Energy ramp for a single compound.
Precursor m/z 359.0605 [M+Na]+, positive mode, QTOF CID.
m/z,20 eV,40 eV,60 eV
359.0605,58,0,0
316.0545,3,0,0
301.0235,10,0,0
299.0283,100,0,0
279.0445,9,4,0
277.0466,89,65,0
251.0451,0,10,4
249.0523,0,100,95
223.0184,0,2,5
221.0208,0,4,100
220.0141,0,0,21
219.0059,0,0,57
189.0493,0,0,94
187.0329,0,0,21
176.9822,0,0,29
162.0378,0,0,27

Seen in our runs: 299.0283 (C13H12N2NaOS2+) tops the low-energy scan, 221.0208 (C10H9N2S2+) tops the high-energy scan.
Q: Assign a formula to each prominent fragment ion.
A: 299.0283 C13H12N2NaOS2+; 277.0466 C13H13N2OS2+; 249.0523 C12H13N2S2+; 221.0208 C10H9N2S2+; 219.0059 C10H7N2S2+
Q: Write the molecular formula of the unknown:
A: C14H16N4O2S2
Q: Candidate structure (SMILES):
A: CC(Sc1ncnc2sc3c(c12)CCCC3)C(=O)NC(N)=O
